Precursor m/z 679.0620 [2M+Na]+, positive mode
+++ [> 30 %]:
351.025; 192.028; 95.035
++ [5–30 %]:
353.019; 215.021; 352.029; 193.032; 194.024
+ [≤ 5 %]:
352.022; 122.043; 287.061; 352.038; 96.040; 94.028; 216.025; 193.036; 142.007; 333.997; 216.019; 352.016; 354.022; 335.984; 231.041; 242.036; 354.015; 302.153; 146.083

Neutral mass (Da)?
328.0352
Neutral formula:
C13H13FN2O3S2
Detected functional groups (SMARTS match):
amide, sulfone, benzene ring, thiazole, aryl fluoride
Please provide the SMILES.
CC(C(N)=O)S(=O)(=O)Cc1csc(-c2ccc(F)cc2)n1
Which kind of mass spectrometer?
Bruker timsTOF Pro 2
Energy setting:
60 eV
Collision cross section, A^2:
250.5
